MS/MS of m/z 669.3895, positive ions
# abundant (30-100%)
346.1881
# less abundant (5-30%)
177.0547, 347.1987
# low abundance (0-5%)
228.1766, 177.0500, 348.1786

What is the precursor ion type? [2M+Na]+
Neutral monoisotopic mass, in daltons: 323.1998
Formula: C20H25N3O
Structural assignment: O=C(c1ccc(Cn2cccn2)cc1)N1CCCC2CCCCC21
MS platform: Bruker timsTOF Pro 2
Energy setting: 60 eV
Collision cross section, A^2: 260.9
